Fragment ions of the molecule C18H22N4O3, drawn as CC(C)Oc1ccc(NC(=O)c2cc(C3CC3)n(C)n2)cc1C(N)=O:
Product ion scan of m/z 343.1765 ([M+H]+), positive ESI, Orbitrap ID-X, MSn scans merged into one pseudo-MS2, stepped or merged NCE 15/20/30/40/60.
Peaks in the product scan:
53.0386 20
80.0494 8
149.0709 91
167.0815 100
284.1032 38
284.1395 13
301.1295 39
326.1496 14
